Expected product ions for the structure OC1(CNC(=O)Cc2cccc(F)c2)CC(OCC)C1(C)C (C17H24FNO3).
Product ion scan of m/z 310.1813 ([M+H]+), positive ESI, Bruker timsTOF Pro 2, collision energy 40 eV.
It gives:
moz 68.049 height 12 | moz 77.039 height 24 | moz 91.055 height 26 | moz 93.070 height 73 | moz 95.074 height 24 | moz 109.045 height 100 | moz 110.097 height 95 | moz 111.081 height 67
Collision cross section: 172.9
